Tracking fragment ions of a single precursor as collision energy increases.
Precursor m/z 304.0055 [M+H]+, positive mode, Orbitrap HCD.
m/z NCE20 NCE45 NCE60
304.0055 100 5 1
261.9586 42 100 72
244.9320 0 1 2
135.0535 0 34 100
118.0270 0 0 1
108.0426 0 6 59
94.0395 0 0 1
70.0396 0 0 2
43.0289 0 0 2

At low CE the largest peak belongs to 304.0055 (C8H11IN5+); by high CE, 135.0535 (C5H5N5+) is largest.
{"fragments": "261.9586 C5H5IN5+, 135.0535 C5H5N5+", "formula": "C8H10IN5", "name": "3-iodo-1-isopropyl-1H-pyrazolo[3,4-d]pyrimidin-4-amine", "smiles": "c12c(N)ncnc1n(C(C)C)nc2I"}
